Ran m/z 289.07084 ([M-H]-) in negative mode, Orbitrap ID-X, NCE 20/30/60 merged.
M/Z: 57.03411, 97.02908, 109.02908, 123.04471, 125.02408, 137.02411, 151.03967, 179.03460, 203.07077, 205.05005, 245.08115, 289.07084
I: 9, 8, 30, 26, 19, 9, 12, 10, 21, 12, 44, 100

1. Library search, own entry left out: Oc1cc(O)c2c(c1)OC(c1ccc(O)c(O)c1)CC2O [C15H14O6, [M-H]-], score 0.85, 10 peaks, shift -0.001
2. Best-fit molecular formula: C15H14O6
3. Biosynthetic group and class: Shikimates and Phenylpropanoids; Flavonoids
4. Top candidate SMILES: Oc1cc(O)c2c(c1)OC(c1ccc(O)c(O)c1)C(O)C2
5. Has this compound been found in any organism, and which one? Camellia sinensis, Vitis vinifera and 508 more
